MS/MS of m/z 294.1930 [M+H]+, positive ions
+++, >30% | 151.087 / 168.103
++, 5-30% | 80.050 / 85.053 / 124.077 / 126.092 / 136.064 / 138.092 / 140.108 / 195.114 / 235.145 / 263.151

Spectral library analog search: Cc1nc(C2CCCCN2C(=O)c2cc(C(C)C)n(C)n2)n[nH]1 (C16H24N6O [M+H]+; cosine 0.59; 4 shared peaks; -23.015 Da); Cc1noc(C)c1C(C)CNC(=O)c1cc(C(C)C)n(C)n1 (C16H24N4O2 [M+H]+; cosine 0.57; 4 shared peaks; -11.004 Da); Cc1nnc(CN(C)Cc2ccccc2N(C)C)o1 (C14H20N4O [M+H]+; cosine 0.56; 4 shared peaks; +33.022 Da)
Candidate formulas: C14H23N5O2 (+1.9 ppm), C14H31NOS2 (+3.5 ppm), C9H24ClN9 (+4.8 ppm); 8 CHNOPSFCl formulas within 10 ppm
Top-ranked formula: C14H23N5O2
Note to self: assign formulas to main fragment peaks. 263.151 C13H19N4O2+, 168.103 C9H14NO2+, 140.108 C8H14NO+, 138.092 C8H12NO+, 136.064 C5H6N5+, 126.092 C7H12NO+, 124.077 C7H10NO+, 80.050 C5H6N+
Please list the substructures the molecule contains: amide; secondary amine; morpholine
Give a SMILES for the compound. CNC(C)c1cn(CC(=O)N2CCOCC2C2CC2)nn1
Instrument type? Bruker timsTOF Pro 2
Which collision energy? 20/40/60 eV combined
Collision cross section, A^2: 180.0
